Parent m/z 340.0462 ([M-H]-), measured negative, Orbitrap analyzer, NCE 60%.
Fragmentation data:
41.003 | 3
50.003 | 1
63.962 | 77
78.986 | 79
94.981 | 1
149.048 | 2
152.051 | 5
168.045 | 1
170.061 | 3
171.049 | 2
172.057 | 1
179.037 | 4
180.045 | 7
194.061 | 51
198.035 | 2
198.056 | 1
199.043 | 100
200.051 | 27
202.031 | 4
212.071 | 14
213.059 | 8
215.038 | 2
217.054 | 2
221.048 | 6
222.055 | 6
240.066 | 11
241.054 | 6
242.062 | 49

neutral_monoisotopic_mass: 341.0533
Possible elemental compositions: C15H13F2NO4S (+0.4 ppm), C8H8ClF4N9 (+2.2 ppm), C10H11N7O5S (-2.2 ppm), C11H17Cl2N3O5 (-3.1 ppm); 52 CHNOPSFCl formulas within 5 ppm
MolecularFormula: C15H13F2NO4S
Fragment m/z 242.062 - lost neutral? CH3FO2S
Predicted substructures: ketone; aniline nitrogen; sulfonamide; benzene ring; aryl fluoride
Best-matching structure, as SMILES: CC(=O)c1ccc(NS(C)(=O)=O)c(Oc2ccc(F)cc2F)c1
